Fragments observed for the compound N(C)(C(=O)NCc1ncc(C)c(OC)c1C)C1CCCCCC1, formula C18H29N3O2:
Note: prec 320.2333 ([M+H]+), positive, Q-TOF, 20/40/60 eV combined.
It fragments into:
<pre>
<77.0393, 39>;
<91.0551, 24> C7H7+;
<93.0706, 59> C7H9+;
<120.0814, 184> C8H10N+;
<150.0923, 283> C9H12NO+;
<193.0987, 1000> C10H13N2O2+
</pre>
Collision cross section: 184.6
